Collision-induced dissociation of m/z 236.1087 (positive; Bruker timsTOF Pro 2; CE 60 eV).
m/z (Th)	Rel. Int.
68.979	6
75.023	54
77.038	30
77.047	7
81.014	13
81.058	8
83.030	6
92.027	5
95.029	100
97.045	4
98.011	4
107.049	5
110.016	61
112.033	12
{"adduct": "[M+H-H2O]+", "formula": "C13H16FNO3", "groups": "amide; alcohol; methoxy; benzene ring; aryl fluoride", "smiles": "COc1ccc(C(=O)NC2CC(C)(O)C2)cc1F"}
